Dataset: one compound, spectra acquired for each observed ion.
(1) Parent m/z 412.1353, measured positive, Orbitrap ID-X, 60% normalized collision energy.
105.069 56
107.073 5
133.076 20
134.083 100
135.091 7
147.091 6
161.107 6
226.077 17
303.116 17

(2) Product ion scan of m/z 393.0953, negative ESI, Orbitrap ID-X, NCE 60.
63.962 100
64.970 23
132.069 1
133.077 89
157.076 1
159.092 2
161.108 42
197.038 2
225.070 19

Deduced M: 394.1015 from 412.1353 as [M+NH4]+, 394.1026 from 393.0953 as [M-H]-.
1. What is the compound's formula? C18H22N2O4S2
2. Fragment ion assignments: from the [M+NH4]+ precursor, 303.116 C16H19N2O2S+, 226.077 C10H14N2O2S+, 134.083 C8H10N2+, 133.076 C8H9N2+, 105.069 C8H9+
3. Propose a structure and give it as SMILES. Cc1ccc(N2CCCS2(=O)=O)cc1NS(=O)(=O)CCc1ccccc1
